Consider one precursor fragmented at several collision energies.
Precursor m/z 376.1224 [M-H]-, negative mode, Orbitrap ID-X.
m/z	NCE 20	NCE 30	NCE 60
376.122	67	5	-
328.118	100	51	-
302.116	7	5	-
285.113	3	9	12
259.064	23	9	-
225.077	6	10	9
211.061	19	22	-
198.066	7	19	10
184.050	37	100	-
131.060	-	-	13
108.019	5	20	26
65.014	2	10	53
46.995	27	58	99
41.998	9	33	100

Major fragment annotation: 328.118 C19H14N5O-; 285.113 C18H13N4-; 225.077 C12H9N4O-; 131.060 C8H7N2-; 46.995 CH3S-. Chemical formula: C20H19N5OS. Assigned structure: CSc1nn(Cc2ccccc2)c(N)c1-c1nc(-c2cccc(C)c2)no1.
